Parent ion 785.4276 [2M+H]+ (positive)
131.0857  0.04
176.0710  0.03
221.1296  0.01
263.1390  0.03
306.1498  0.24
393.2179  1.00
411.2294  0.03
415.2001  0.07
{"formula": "C24H28N2O3", "precursor_ion": "C48H57N4O6+", "smiles": "c1cc(NC(=O)CC2CCCc3ccccc32)c(C)c(C(=O)N2CCOCC2)c1", "instrument": "Bruker timsTOF Pro 2", "collision_energy": "20/40/60 eV combined", "ccs": "279.9"}
